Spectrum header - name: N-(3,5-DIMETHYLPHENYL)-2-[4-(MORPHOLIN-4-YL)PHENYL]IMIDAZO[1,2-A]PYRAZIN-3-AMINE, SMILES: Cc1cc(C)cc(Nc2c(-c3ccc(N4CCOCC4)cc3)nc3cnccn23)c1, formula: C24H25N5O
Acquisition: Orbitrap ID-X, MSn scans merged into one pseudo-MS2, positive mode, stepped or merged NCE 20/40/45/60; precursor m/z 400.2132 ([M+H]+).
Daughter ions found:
major, above 30% of base peak | 269.1395 164.1071 [C10H14NO+] 120.0807 [C8H10N+] 118.0650 [C8H8N+] 194.0712 [C12H8N3+] 222.0900 [C13H10N4+]
moderate, 5-30% | 91.0541 [C7H7+] 280.1318 [C16H16N4O+] 77.0385 [C6H5+] 97.0396 79.0290 221.0822 [C13H9N4+]
